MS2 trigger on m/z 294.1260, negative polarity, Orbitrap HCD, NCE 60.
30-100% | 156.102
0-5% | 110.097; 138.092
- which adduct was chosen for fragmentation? [M-H]-
- Neutral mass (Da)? 295.1332
- Formula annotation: C14H18FN3O3
- Key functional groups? carboxylic acid, urea, pyridine, piperidine, aryl fluoride
- Translate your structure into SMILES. C1CCC(CCC(=O)O)CN1C(=O)Nc1cncc(F)c1
